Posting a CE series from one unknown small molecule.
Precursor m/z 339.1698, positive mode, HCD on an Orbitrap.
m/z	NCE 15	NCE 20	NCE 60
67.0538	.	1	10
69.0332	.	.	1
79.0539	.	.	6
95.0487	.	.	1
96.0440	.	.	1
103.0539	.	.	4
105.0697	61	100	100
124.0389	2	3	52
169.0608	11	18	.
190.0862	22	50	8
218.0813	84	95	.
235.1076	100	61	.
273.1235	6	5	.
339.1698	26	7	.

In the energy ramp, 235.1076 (C12H15N2O3+) starts as the base peak and 105.0697 (C8H9+) ends as it.
1. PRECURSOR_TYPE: [M+H]+
2. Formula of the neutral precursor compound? C20H22N2O3
3. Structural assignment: CC(NC(=O)C(C)N1C(=O)C2C3C=CC(C3)C2C1=O)c1ccccc1
